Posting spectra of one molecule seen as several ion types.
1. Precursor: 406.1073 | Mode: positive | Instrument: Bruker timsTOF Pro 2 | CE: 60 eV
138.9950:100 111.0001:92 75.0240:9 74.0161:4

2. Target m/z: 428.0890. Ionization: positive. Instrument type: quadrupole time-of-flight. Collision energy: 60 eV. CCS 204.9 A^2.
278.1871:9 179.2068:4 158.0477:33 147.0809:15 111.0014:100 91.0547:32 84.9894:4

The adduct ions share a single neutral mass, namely 405.1000 from 406.1073 as [M+H]+; 405.0998 from 428.0890 as [M+Na]+.
Deduce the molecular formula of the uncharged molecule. C21H16ClN5O2
Main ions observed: from the [M+Na]+ precursor, 111.0014 C6H4Cl+
Report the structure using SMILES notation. c1ccc(C(=O)Nc2c(C#N)c3nc4ccccc4nc3n2CCOC)c(Cl)c1
Name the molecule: 2-chloro-N-[3-cyano-1-(2-methoxyethyl)-1H-pyrrolo[2,3-b]quinoxalin-2-yl]benzamide
